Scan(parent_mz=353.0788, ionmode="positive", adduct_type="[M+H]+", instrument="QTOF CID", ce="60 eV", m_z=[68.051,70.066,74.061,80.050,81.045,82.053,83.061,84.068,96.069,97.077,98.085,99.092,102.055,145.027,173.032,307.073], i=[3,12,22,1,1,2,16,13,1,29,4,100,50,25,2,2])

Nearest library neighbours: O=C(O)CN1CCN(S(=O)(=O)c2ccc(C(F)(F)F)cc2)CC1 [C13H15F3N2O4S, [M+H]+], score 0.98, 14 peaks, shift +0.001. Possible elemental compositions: C13H15F3N2O4S (+3.0 ppm), C10H19F2O9P (-5.5 ppm), C11H19ClF2O8 (-6.0 ppm), C20H17O2PS (+8.1 ppm); 138 CHNOPSFCl formulas within 10 ppm. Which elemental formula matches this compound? C13H15F3N2O4S. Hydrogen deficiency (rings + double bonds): 6. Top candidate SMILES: O=C(O)CN1CCN(S(=O)(=O)c2cccc(C(F)(F)F)c2)CC1.
